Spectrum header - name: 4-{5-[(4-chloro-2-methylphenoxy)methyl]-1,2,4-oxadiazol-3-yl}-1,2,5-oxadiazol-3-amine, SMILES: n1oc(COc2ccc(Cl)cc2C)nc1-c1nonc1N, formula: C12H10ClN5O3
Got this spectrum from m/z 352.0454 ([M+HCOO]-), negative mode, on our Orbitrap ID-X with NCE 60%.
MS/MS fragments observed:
(41.9980;5) / (44.9976;24) / (107.0117;9) / (123.0066;18) / (141.0104;100)
